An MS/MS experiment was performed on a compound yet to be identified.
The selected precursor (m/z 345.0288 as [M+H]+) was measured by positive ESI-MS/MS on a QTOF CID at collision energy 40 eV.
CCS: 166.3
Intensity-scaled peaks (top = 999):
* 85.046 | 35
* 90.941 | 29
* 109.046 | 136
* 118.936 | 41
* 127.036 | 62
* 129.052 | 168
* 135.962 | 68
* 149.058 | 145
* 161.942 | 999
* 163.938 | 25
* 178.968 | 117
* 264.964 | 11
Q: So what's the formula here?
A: C11H12ClF3N2O3S
Q: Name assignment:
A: 4-chloro-3-hydroxy-N-[1,1,1-trifluoro-3-(oxolan-2-yl)propan-2-yl]-1,2-thiazole-5-carboxamide
Q: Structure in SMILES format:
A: O=C(NC(CC1CCCO1)C(F)(F)F)c1snc(O)c1Cl
